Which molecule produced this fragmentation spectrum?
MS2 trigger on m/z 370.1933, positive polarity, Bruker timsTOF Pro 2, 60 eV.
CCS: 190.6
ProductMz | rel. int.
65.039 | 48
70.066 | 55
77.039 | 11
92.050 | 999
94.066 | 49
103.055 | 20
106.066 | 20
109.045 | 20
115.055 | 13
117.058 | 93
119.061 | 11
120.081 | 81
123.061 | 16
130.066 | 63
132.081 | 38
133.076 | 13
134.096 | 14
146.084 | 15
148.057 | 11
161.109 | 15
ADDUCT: [M+H]+
FORMULA: C21H24FN3O2
SMILES: O=C(CN(Cc1cccnc1)C1CC1)N1CCOC(c2ccc(F)cc2)C1
